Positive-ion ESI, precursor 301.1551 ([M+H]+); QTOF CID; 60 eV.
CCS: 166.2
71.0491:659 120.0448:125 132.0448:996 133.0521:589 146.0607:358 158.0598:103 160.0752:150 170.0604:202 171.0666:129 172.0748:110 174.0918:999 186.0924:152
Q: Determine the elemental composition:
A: C17H20N2O3
Q: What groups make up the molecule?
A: amide, benzene ring, piperidine
Q: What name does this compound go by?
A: 2-[1-(oxolane-2-carbonyl)piperidin-3-yl]-1,3-benzoxazole
Q: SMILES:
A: O=C(C1CCCO1)N1CCCC(c2nc3ccccc3o2)C1
